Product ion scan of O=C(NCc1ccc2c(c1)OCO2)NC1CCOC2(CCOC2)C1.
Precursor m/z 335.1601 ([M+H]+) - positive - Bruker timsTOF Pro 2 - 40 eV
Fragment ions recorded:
medium (5 to 30%) at m/z 77.0389 [C6H5+] / 93.0701 [C7H9+] / 95.0862 [C7H11+] / 97.0650 [C6H9O+] / 140.1078 [C8H14NO+] / 141.0908 [C8H13O2+] / 158.1180 [C8H16NO2+].
large (over 30%) at m/z 135.0447 [C8H7O2+].
CCS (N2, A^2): 176.9
